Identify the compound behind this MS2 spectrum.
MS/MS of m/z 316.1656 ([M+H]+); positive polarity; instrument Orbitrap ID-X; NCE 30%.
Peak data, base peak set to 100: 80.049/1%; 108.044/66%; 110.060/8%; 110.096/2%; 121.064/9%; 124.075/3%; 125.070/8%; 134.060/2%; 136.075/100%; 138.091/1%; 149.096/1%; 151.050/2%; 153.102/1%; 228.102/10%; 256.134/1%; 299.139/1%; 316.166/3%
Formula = C17H21N3O3
Smiles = CCOc1ncccc1CNC(=O)NCc1cccc(OC)c1
Name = 3-[(2-ETHOXYPYRIDIN-3-YL)METHYL]-1-[(3-METHOXYPHENYL)METHYL]UREA
